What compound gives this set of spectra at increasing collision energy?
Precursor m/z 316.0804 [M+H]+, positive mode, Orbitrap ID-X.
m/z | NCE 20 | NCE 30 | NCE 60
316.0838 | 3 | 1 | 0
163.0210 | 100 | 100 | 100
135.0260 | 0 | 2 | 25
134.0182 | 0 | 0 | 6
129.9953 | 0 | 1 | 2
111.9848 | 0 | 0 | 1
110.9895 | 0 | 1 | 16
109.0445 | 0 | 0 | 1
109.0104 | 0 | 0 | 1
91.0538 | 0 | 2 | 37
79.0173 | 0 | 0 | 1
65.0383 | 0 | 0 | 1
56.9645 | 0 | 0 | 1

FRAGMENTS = 163.0210 C9H7OS+; 135.0260 C8H7S+; 91.0538 C7H7+
FORMULA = C17H14FNO2S
SMILES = O=C(Cc1ccc(F)cc1)NCc1ccc(-c2cccs2)o1
